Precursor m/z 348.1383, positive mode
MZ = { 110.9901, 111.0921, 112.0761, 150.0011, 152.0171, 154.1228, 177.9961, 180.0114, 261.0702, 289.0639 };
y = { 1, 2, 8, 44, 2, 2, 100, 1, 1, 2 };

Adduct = [M+H]+
Formula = C17H21N3O3S
Fragments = 177.9961 C8H4NO2S+; 150.0011 C7H4NOS+; 112.0761 C6H10NO+
Name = 1-[2-(furan-2-yl)-1,3-thiazole-5-carbonyl]-N-(propan-2-yl)piperidine-4-carboxamide
Smiles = CC(C)NC(=O)C1CCN(C(=O)c2cnc(-c3ccco3)s2)CC1
Instrument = Bruker timsTOF Pro 2
Collision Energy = 40 eV
Ccs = 184.2
